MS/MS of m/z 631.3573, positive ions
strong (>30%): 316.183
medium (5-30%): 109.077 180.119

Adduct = [2M+H]+
Formula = C18H22FN3O
Smiles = Cc1n[nH]c(C)c1CC(=O)N1CCC(c2ccccc2F)CC1
Instrument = Bruker timsTOF Pro 2
Collision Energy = stepped 20/40/60 eV
Ccs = 270.0
